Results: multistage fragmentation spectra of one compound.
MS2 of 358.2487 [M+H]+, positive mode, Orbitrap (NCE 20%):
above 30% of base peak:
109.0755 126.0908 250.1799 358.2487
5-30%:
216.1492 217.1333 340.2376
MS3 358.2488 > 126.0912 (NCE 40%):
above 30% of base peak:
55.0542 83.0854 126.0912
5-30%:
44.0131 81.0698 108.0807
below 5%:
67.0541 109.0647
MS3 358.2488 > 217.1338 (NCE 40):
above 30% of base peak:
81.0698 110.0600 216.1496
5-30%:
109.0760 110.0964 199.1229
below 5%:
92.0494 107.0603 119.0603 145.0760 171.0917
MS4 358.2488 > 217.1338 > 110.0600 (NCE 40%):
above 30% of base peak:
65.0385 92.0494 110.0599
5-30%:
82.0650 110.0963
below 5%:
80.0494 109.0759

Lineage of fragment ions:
C21H32N3O2+ -(C14H20N2O)-> C7H12NO+
C21H32N3O2+ -(C8H15NO)-> C13H17N2O+ -(C7H9N)-> C6H8NO+
FORMULA	C21H31N3O2
SMILES	O=C(CC1CCCCC1)NC1CCC(C(=O)NCc2ccccn2)CC1
